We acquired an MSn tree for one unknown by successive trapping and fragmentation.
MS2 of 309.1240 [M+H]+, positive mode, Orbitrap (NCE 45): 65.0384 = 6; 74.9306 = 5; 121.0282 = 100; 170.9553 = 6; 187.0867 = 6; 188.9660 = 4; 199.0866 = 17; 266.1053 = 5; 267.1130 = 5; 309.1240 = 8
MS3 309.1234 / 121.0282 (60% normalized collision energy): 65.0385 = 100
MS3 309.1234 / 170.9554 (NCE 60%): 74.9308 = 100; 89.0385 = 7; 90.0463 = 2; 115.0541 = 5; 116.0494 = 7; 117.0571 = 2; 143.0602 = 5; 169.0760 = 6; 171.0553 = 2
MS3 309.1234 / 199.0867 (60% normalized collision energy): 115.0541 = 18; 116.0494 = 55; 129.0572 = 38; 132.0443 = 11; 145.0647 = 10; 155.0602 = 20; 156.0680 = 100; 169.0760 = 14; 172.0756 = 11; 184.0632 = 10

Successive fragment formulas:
C18H17N2O3+, minus C11H12N2O gives C7H5O2+
C18H17N2O3+, minus C6H6O2 gives C12H11N2O+
formula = C18H16N2O3
smiles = c1cc(-n2ncc3c2CC(c2ccco2)CC3=O)ccc1OC
name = 6-(2-furyl)-1-(4-methoxyphenyl)-1,5,6,7-tetrahydro-4H-indazol-4-one
